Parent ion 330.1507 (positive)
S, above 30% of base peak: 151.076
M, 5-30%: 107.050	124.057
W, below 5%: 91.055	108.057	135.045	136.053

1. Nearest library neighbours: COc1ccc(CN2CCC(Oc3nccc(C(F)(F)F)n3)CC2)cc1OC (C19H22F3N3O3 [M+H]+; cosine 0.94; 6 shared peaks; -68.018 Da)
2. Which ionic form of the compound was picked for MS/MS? [M+H]+
3. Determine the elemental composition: C19H20FNO3
4. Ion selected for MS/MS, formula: C19H21FNO3+
5. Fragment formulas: 124.057 C7H7FN+; 108.057 C7H8O+
6. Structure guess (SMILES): COc1ccc(CC(=O)N2CCCc3ccc(F)cc32)cc1OC
7. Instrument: Bruker timsTOF Pro 2
8. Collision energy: 40 eV
9. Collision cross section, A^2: 180.3
